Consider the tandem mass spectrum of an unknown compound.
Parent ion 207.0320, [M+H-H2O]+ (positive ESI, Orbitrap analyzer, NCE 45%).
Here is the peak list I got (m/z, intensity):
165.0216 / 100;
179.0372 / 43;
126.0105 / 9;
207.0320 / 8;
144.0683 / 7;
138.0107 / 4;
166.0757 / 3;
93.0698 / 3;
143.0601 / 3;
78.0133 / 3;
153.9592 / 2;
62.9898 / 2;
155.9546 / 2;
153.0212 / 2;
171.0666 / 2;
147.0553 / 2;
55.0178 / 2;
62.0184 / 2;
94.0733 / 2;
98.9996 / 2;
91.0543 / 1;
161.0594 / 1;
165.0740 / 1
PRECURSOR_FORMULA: C10H8ClN2O+
Main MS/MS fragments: 179.0372 C9H8ClN2+; 165.0216 C8H6ClN2+; 144.0683 C9H8N2+
Which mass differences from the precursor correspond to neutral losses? CO (carbon monoxide) to 179.0372
Predicted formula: C10H9ClN2O2
From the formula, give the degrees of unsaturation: 7
What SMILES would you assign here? O=C(O)CCc1nc2c(Cl)cccc2[nH]1
